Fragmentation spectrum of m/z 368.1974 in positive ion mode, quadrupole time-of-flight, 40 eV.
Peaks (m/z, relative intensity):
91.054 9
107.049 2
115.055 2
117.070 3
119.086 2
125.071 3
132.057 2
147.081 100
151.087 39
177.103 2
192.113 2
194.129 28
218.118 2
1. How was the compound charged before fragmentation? [M+H]+
2. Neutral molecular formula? C21H25N3O3
3. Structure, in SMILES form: c1cc(OC)cc2c1CCC2C(=O)N1CCN(c2cc(OC)ccn2)CC1
